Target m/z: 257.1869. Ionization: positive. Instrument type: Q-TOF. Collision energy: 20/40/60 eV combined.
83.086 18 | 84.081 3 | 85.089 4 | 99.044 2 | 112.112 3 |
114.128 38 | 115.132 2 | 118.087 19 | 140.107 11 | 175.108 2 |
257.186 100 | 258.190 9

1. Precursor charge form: [M+H]+
2. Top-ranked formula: C13H24N2O3
3. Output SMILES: CC(N(C)C(=O)NCC1COCCO1)C1(C)CC1
